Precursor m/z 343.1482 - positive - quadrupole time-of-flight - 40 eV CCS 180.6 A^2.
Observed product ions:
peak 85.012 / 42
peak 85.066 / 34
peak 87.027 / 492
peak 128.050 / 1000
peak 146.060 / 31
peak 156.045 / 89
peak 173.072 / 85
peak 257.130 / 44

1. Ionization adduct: [M+H]+
2. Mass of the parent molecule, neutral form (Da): 342.1402
3. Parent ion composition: C19H23N2O2S+
4. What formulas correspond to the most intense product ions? 156.045 C10H6NO+, 128.050 C9H6N+, 87.027 C4H7S+
5. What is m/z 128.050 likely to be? C9H6N+
6. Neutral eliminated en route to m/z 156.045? C9H17NOS
7. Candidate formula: C19H22N2O2S
8. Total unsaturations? 10
9. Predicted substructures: amide, thioether, benzene ring, pyridine
10. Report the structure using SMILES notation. O=C(c1ccc2ccccc2n1)N(CC1CCCO1)C1CCSC1
